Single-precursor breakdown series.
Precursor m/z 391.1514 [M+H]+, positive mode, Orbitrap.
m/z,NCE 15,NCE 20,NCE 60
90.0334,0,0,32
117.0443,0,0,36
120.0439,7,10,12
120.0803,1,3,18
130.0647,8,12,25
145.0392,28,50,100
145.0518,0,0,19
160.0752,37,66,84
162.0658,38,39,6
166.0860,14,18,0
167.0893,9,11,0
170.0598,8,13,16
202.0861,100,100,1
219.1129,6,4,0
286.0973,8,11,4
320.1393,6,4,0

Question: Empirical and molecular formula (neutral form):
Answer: C20H18N6O3
Question: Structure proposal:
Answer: COC(=O)C(Cc1c[nH]c2ccccc12)NC(=O)c1ccccc1-n1cnnn1
